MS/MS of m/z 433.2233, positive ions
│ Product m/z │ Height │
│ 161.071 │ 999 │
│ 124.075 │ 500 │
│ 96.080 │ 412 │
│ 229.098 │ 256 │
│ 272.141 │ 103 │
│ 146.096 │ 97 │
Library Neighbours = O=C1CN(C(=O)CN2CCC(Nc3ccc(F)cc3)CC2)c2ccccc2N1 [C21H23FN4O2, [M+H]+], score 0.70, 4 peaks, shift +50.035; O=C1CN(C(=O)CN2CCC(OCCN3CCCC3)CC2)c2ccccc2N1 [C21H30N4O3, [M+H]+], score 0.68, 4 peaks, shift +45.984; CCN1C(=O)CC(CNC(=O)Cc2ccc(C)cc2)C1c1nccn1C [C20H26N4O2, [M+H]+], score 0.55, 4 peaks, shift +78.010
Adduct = [M+H]+
Candidate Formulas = C23H30F2N4S (+0.2 ppm), C25H28N4O3 (-0.3 ppm), C25H36O2S2 (+0.8 ppm), C18H25FN10O2 (+3.3 ppm), C19H39Cl2FN2OS (+3.7 ppm); 64 CHNOPSFCl formulas within 5 ppm
Formula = C25H28N4O3
Precursor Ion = C25H29N4O3+
Fragments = 229.098 C13H13N2O2+, 161.071 C9H9N2O+, 146.096 C10H12N+, 124.075 C7H10NO+, 96.080 C6H10N+
Smiles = COc1ccc(-c2noc(C3CCN(CC(=O)Nc4ccc5c(c4)CCC5)CC3)n2)cc1
Instrument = Orbitrap ID-X
Collision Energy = NCE 60%
